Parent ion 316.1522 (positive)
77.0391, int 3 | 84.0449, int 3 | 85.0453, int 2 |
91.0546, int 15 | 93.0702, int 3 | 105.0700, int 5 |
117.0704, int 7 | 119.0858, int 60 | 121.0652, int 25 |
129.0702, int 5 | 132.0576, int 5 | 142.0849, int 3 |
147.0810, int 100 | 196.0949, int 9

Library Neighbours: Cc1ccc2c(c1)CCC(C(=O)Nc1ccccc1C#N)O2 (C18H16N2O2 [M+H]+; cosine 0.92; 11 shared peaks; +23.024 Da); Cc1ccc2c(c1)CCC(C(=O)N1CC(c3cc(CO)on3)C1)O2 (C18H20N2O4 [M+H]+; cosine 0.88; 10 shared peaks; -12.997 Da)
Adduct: [M+H]+
Formula: C16H20F3NO2
Precursor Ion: C16H21F3NO2+
Rdbe: 6
Smiles: Cc1ccc2c(c1)CCC(C(=O)NCC(C)(C)C(F)(F)F)O2
Name: 6-methyl-N-(3,3,3-trifluoro-2,2-dimethylpropyl)-3,4-dihydro-2H-1-benzopyran-2-carboxamide
Instrument: Bruker timsTOF Pro 2
Collision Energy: 40 eV
Ccs: 171.4
